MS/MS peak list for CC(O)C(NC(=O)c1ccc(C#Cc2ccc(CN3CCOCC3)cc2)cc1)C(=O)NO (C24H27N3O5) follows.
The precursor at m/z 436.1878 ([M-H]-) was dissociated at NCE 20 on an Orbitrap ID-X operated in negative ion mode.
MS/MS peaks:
41.9983  10 "CNO-", 72.0089  4 "C2H2NO2-", 319.1440  15 "C20H19N2O2-", 320.1283  4 "C20H18NO3-", 331.1437  5 "C21H19N2O2-", 347.1386  95 "C21H19N2O3-", 374.1497  45 "C22H20N3O3-", 376.1414  4 "C22H20N2O4-", 392.1601  100 "C22H22N3O4-", 436.1860  10 "C24H26N3O5-"
